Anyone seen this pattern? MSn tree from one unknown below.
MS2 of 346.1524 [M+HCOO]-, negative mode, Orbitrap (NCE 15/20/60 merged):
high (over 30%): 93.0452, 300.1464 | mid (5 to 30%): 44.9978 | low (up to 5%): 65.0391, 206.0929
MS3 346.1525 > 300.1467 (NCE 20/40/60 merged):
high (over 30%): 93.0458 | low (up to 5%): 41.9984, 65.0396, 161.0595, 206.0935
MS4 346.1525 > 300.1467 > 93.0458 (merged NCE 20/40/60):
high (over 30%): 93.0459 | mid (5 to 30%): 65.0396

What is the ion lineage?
C16H20N5O4- -(CH2O2)-> C15H18N5O2- -(C10H13N3O2)-> C5H5N2-
{"formula": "C15H19N5O2", "smiles": "Cc1nnccc1C(=O)NCC1(c2cnn(C)c2)CCCO1"}
